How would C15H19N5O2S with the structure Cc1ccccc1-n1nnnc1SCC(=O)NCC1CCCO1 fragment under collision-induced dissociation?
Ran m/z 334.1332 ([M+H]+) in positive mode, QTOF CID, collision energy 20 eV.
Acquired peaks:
strong (>30%): 174.0589 [C7H12NO2S+] 85.0650 [C5H9O+]
medium (5-30%): 146.0639 [C6H12NOS+] 205.0433 133.0761 102.0375 [C4H8NS+] 334.1329 [C15H20N5O2S+] 100.0763 [C5H10NO+]
CCS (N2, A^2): 179.9
